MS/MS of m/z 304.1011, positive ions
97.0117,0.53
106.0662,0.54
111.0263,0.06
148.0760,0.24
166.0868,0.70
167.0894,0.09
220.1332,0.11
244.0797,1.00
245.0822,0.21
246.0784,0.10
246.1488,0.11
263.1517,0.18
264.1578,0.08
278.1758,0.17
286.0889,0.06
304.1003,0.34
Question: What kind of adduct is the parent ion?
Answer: [M+H]+
Question: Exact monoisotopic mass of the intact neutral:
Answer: 303.0929
Question: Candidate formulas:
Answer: C16H17NO3S (+3.0 ppm), C14H19F2NS2 (+3.7 ppm), C13H16ClF2N3O (-3.9 ppm), C9H20ClFN3O3P (+7.7 ppm), C13H21NO3S2 (-8.1 ppm); 45 CHNOPSFCl formulas within 10 ppm
Question: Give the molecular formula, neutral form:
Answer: C16H17NO3S
Question: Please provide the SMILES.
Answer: O=C(O)CCc1ccc(NC(=O)CCc2cccs2)cc1
Question: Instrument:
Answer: Bruker timsTOF Pro 2
Question: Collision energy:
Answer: 20 eV
Question: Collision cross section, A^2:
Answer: 172.8
